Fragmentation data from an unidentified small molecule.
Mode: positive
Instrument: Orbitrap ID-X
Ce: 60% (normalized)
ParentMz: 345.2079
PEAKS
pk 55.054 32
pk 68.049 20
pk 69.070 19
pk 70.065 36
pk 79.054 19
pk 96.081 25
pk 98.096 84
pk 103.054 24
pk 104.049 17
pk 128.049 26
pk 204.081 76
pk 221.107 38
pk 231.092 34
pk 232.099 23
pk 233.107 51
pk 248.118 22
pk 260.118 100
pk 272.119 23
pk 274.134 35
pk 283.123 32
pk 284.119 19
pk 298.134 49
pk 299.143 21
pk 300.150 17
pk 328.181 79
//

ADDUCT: [M+H]+
PRECURSOR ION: C22H25N4+
FORMULA: C22H24N4
NAME: 1-(5,6-DIPHENYL-2-PYRAZINYL)-4-PIPERIDINEMETHANAMINE
SMILES: NCC1CCN(c2cnc(-c3ccccc3)c(-c3ccccc3)n2)CC1
